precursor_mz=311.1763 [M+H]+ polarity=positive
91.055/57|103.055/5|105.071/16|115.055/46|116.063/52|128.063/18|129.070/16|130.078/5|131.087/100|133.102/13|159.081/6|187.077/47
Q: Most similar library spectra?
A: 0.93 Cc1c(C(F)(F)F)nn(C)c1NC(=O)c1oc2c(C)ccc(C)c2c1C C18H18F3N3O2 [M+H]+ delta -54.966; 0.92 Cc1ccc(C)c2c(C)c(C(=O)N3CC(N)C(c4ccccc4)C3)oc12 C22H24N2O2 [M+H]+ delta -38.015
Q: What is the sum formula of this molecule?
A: C19H22N2O2
Q: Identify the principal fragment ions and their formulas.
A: 131.087 C10H11+, 116.063 C9H8+, 91.055 C7H7+
Q: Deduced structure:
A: c12oc(C(=O)NC3CCC(CC#N)C3)c(C)c1c(C)ccc2C
Q: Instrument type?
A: Bruker timsTOF Pro 2
Q: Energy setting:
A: 60 eV
Q: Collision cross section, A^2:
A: 176.1
